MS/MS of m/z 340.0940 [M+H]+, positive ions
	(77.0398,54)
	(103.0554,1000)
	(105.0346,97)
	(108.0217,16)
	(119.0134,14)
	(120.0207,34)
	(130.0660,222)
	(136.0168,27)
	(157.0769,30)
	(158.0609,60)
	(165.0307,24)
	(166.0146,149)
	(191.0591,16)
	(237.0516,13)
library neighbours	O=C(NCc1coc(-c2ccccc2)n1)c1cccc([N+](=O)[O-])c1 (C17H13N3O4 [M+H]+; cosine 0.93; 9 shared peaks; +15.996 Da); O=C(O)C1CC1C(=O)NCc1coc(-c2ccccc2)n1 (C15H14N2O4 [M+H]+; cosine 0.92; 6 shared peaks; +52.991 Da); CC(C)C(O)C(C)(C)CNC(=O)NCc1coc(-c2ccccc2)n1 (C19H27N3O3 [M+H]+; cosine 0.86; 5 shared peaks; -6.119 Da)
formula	C17H13N3O5
precursor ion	C17H14N3O5+
fragments	166.0146 C7H4NO4+; 158.0609 C10H8NO+; 130.0660 C9H8N+; 105.0346 C7H5O+; 77.0398 C6H5+
diagnostic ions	105.0346 = benzoyl; 77.0398 = phenyl
smiles	o1cc(CNC(=O)c2ccc([N+](=O)[O-])c(O)c2)nc1-c1ccccc1
instrument	Bruker timsTOF Pro 2
collision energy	40 eV
ccs	181.5
